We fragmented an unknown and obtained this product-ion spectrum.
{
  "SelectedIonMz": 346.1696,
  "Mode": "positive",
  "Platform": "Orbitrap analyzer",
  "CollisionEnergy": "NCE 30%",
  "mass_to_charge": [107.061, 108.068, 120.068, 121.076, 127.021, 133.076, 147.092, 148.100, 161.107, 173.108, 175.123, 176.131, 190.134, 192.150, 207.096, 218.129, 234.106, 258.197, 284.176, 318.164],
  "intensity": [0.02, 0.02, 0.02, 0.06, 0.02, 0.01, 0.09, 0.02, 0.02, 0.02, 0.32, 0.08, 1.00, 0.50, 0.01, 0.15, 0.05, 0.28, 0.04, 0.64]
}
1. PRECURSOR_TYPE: [M+H]+
2. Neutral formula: C17H23N5OS
3. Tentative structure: CCCc1nnsc1C(=O)NCC1CCN(c2ccncc2)CC1
